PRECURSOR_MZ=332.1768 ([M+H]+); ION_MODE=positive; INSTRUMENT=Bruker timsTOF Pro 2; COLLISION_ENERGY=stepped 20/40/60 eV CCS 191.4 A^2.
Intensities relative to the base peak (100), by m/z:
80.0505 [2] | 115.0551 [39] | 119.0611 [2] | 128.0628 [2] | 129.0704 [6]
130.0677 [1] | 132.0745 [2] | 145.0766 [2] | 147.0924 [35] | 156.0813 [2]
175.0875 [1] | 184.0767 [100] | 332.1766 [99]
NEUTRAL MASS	331.1685
PRECURSOR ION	C21H22N3O+
FRAGMENTS	184.0767 C12H10NO+; 147.0924 C9H11N2+; 115.0551 C9H7+
FORMULA	C21H21N3O
GROUPS	amide; benzene ring; pyridine; pyrrolidine
SMILES	Cn1c(C(=O)N2CCCC2c2ccncc2)ccc1-c1ccccc1
